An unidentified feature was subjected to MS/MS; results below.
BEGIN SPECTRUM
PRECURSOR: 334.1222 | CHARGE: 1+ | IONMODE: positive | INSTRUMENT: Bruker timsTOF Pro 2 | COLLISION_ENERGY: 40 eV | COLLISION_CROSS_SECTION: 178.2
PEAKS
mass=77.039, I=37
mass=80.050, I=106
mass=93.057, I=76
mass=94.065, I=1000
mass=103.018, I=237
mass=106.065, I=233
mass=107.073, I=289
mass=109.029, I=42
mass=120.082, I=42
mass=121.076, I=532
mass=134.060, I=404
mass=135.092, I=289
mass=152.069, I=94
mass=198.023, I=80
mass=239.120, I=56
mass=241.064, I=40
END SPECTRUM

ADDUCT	[M+H]+
NEUTRAL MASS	333.1147
FRAGMENTS	135.092 C8H11N2+, 134.060 C8H8NO+, 121.076 C7H9N2+, 107.073 C7H9N+, 94.065 C6H8N+
FORMULA	C16H19N3O3S
SMILES	CNC(=O)c1ccc(S(=O)(=O)N2CCn3cccc3C2C)cc1
